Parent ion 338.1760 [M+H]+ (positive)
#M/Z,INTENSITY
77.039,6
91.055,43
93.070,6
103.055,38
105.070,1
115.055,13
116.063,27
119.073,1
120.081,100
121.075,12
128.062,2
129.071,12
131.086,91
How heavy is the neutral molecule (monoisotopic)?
337.1678
Elemental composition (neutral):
C21H23NO3
Sum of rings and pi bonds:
11
Output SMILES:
COC(=O)C(Cc1ccccc1)NC(=O)Cc1ccc2c(c1)CCC2
Instrument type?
Bruker timsTOF Pro 2
CE:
60 eV
CCS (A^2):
176.4
